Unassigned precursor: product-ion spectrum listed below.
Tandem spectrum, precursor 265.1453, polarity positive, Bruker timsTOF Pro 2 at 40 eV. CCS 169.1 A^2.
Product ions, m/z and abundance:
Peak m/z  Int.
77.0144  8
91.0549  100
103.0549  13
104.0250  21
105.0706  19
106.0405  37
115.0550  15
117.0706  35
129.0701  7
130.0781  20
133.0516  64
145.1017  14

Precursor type [M+H]+; M(neutral) = 265.1453 - 1.0073 = 264.1380 Da.
Of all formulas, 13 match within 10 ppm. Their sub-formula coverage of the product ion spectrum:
C16H16N4 +2.0 ppm, 100%
C13H17FN4O -2.3 ppm, 100%
C15H21ClN2 -4.9 ppm, 65%
C10H18F2N4O2 -6.7 ppm, 10%
C15H20O4 +7.1 ppm, 63%
Fragment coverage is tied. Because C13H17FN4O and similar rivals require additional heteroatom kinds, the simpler C16H16N4 is chosen (+2.0 ppm; RDBE 11).
Major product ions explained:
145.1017 C11H13+, loss of C5H4N4
133.0516 C6H5N4+, loss of C10H12
130.0781 C10H10+, loss of C6H7N4
117.0706 C9H9+, loss of C7H8N4
115.0550 C9H7+, loss of C7H10N4
106.0405 C5H4N3+, loss of C11H13N
105.0706 C8H9+, loss of C8H8N4
104.0250 C5H2N3+, loss of C11H15N
91.0549 C7H7+, loss of C9H10N4; benzyl/tropylium
Parts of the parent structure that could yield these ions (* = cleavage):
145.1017 *C1C(c2ccccc2)C1(C)C
133.0516 *C(*)Nc1cnc(C#N)cn1
106.0405 *c1cnc(C#N)cn1
104.0250 *c1cnc(C#N)cn1
The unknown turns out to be rac-5-{[(1R,3S)-2,2-dimethyl-3-phenylcyclopropyl]amino}pyrazine-2-carbonitrile; its formula is C16H16N4 and its SMILES is CC1(C)C(Nc2cnc(C#N)cn2)C1c1ccccc1.
